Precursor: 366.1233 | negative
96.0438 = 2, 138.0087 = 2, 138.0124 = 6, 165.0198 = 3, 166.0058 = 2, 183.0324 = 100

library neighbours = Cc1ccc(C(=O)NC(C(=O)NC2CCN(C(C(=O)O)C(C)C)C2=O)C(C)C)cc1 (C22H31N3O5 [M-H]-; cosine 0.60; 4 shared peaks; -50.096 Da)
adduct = [M+HCOO]-
candidate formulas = C16H20ClN3O2 (+2.2 ppm), C22H15N3 (-4.7 ppm), C9H22F3N5S2 (-5.5 ppm); 46 CHNOPSFCl formulas within 10 ppm
formula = C16H20ClN3O2
fragments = 183.0324 C8H8ClN2O-; 138.0124 C7H5ClN-
smiles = c1ccc(CNC(=O)NC(CC)c2c(C)noc2C)cc1Cl
instrument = Bruker timsTOF Pro 2
collision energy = 40 eV
ccs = 187.9
